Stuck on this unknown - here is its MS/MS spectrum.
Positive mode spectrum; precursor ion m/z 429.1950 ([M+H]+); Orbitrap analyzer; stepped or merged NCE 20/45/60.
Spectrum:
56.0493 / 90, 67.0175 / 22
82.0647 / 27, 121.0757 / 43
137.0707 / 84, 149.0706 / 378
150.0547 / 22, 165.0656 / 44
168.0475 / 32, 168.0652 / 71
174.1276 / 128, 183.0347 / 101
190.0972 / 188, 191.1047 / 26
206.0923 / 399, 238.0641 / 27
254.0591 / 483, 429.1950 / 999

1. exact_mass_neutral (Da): 428.1882
2. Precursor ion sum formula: C22H29N4O3S+
3. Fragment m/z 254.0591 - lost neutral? C12H17N
4. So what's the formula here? C22H28N4O3S
5. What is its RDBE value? 11
6. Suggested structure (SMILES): Cc1nnc(-c2c(S(=O)(=O)N3CCC(Cc4ccccc4)CC3)c(C)n(C)c2C)o1
7. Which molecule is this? 4-benzyl-1-{[1,2,5-trimethyl-4-(5-methyl-1,3,4-oxadiazol-2-yl)-1H-pyrrol-3-yl]sulfonyl}piperidine
